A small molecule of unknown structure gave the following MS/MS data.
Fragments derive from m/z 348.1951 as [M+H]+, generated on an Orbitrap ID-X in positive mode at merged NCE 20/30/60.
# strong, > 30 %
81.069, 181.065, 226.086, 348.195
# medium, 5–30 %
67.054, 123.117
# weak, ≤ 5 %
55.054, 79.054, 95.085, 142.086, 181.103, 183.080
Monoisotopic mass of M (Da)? 347.1885
Parent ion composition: C23H26NO2+
Which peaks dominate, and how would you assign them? 226.086 C14H12NO2+; 181.065 C13H9O+; 123.117 C9H15+; 81.069 C6H9+; 67.054 C5H7+
Formula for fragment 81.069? C6H9+
What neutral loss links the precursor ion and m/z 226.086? C9H14
Elemental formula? C23H25NO2
Count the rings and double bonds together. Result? 12
Structural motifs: amide, benzene ring
Structure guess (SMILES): CC(NC(=O)C1c2ccccc2Oc2ccccc21)C1CC2CCC1C2
